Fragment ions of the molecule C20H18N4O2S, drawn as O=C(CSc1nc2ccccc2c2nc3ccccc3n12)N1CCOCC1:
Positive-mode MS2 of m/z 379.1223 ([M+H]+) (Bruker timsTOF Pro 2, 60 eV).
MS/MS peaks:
{"mz": 264.0598, "i": 85} (C15H10N3S+)|{"mz": 263.0517, "i": 22}|{"mz": 251.0510, "i": 38}|{"mz": 250.0445, "i": 29} (C14H8N3S+)|{"mz": 236.0812, "i": 12}|{"mz": 232.0868, "i": 4}|{"mz": 220.0875, "i": 87} (C14H10N3+)|{"mz": 219.0791, "i": 15}|{"mz": 146.0063, "i": 8}|{"mz": 132.0480, "i": 14} (C5H10NOS+)|{"mz": 100.0760, "i": 100} (C5H10NO+)|{"mz": 92.0495, "i": 20} (C6H6N+)|{"mz": 88.0756, "i": 8} (C4H10NO+)|{"mz": 86.0601, "i": 23} (C4H8NO+)|{"mz": 72.0807, "i": 7} (C4H10N+)|{"mz": 70.0649, "i": 8} (C4H8N+)
CCS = 188.8
